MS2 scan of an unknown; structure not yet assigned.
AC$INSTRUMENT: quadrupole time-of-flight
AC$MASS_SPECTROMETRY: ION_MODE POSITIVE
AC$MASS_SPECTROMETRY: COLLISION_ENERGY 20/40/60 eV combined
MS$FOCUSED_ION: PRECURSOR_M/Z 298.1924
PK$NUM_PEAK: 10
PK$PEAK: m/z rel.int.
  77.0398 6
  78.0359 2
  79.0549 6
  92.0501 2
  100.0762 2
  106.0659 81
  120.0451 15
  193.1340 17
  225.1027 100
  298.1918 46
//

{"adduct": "[M+H]+", "formula": "C18H23N3O", "groups": "amide; aniline nitrogen; benzene ring; pyridine", "smiles": "CCN(CC)C(=O)c1ccc(NCc2cccnc2C)cc1"}
